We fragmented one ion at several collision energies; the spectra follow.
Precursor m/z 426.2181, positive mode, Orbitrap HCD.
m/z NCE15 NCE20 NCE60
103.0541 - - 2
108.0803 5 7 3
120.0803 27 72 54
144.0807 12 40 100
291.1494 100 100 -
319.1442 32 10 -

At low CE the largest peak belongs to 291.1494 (C19H19N2O+); by high CE, 144.0807 (C10H10N+) is largest.
Adduct	[M+H]+
Fragments	319.1442 C20H19N2O2+, 291.1494 C19H19N2O+, 144.0807 C10H10N+, 120.0803 C8H10N+
Formula	C27H27N3O2
Name	pf74
Smiles	c1cccc(N(C)C(=O)C(Cc2ccccc2)NC(=O)Cc2c(C)[nH]c3ccccc23)c1
